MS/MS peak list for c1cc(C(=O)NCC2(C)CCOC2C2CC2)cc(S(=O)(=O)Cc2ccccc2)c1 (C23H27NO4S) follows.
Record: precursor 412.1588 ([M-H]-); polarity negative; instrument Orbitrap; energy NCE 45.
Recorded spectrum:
63.9624 61% "O2S-"
79.9572 2% "O3S-"
92.0270 2% "C6H4O-"
108.0222 2% "C6H4O2-"
139.9942 100% "C6H4O2S-"
155.0177 56% "C7H7O2S-"
155.9894 2%
167.0871 15%
183.0819 4%
231.0494 19% "C13H11O2S-"
257.1433 52% "C16H19NO2-"
289.1335 29%
